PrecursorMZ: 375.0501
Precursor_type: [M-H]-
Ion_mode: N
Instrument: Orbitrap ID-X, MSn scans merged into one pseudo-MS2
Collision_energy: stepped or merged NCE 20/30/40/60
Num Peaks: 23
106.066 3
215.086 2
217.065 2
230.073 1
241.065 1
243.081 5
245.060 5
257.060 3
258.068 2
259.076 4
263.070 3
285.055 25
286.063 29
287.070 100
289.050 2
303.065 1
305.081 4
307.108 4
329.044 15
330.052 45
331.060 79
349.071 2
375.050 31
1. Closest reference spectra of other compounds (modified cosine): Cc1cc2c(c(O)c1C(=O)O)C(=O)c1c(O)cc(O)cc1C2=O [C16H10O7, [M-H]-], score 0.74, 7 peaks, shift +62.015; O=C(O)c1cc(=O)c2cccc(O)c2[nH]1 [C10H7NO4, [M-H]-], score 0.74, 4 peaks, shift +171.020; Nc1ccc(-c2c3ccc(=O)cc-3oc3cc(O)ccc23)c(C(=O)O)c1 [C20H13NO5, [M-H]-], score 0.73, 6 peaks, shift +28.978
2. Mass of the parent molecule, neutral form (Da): 376.0583
3. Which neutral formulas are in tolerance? C9H19Cl2N6O4P (-2.3 ppm), C21H12O7 (-2.5 ppm), C15H17ClO9 (+3.4 ppm), C12H14F2N6O2S2 (-3.7 ppm); 92 CHNOPSFCl formulas within 5 ppm
4. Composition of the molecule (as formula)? C21H12O7
5. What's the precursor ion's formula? C21H11O7-
6. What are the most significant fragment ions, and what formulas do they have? 331.060 C20H11O5-, 330.052 C20H10O5-, 329.044 C20H9O5-, 287.070 C19H11O3-, 286.063 C19H10O3-, 285.055 C19H9O3-, 259.076 C18H11O2-, 243.081 C18H11O-
7. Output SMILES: O=C(O)c1ccc2c(c1)C1(OC2=O)c2ccc(O)cc2Oc2cc(O)ccc21
8. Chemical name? 6-Carboxyfluorescein
